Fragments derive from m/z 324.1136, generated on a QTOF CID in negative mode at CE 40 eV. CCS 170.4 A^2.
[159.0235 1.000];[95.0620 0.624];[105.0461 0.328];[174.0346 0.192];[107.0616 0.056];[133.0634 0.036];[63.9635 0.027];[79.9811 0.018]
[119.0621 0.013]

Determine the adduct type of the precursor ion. [M-H]-. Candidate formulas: C13H19N5O3S (0.0 ppm), C13H17ClFN7 (-2.8 ppm), C11H16FN9S (-7.6 ppm); 45 CHNOPSFCl formulas within 10 ppm. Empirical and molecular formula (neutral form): C13H19N5O3S. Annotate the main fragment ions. 159.0235 C5H7N2O2S-, 107.0616 C6H7N2-, 105.0461 C6H5N2-, 95.0620 C5H7N2-. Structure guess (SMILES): COC1CC(c2ncc[nH]2)N(S(=O)(=O)c2cn(C)c(C)n2)C1.
